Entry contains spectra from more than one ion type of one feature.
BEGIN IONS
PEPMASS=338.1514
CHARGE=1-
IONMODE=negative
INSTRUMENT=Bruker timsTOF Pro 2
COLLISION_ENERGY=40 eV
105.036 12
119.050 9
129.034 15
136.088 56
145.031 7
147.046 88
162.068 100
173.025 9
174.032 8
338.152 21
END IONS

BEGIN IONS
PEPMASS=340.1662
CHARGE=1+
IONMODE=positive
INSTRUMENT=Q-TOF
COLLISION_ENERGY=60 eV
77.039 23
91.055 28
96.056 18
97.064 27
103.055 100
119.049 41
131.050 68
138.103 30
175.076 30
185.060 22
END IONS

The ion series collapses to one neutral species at 339.1587 from 338.1514 as [M-H]-; 339.1589 from 340.1662 as [M+H]+.
Formula: C19H21N3O3
Fragments: from the [M-H]- precursor, 162.068 C8H8N3O-, 147.046 C9H7O2-, 136.088 C7H10N3-, 129.034 C9H5O-, 105.036 C7H5O-
Smiles: Cc1c(C2CC2)n[nH]c1NC(=O)C1CC1c1ccc2c(c1)OCCO2
